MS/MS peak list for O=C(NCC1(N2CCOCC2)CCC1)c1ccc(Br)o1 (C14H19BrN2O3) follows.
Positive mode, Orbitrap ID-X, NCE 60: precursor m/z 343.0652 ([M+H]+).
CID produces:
abundant, >30%: 172.9231 [C5H2BrO2+]
less abundant, 5-30%: 67.0539 [C5H7+]; 88.0753 [C4H10NO+]; 189.9495 [C5H5BrNO2+]
low abundance, <5%: 116.9332 [C3H2Br+]; 126.0910 [C7H12NO+]
